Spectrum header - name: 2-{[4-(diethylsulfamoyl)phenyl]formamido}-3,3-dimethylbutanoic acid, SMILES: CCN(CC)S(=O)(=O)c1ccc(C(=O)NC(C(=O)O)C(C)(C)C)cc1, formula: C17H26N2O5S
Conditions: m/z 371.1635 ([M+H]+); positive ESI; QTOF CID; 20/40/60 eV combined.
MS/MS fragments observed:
77.0388 (198, C6H5+), 86.0967 (118, C5H12N+), 92.0171 (90, C2H6NOS+), 105.0342 (397, C7H5O+), 120.0484 (126, C4H10NOS+), 176.1078 (413, C11H14NO+), 240.0694 (999, C11H14NO3S+), 325.1587 (678, C16H25N2O3S+)
Ion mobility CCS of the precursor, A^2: 194.4
